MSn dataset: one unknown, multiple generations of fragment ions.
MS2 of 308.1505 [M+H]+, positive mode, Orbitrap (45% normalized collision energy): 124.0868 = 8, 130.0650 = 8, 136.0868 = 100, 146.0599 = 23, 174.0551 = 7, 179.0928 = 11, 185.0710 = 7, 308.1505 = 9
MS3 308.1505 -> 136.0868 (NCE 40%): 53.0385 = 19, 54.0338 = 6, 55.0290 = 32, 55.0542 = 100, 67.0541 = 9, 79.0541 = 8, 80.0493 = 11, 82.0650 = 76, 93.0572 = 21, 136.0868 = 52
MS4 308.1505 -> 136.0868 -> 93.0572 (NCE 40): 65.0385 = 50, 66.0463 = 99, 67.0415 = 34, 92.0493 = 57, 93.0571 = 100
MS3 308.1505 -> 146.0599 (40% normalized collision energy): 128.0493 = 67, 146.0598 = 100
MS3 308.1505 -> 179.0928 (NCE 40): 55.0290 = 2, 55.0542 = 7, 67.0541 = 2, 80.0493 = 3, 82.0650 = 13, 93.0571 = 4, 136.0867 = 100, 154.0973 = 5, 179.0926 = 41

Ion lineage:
C17H18N5O+ -(C10H8N2O)-> C7H10N3+ -(CH3N2)-> C6H7N+
C17H18N5O+ -(C9H7N)-> C8H11N4O+
Which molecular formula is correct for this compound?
C17H17N5O
In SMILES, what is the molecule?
O=C(NCc1nnc2n1CCCC2)c1ccc2ccccc2n1
